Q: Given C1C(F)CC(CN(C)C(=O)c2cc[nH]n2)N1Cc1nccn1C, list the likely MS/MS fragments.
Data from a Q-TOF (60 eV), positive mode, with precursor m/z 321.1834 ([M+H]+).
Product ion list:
94.0659 20
95.0247 29
95.0611 100
96.0818 3
102.0718 3
108.0561 4
114.0719 12
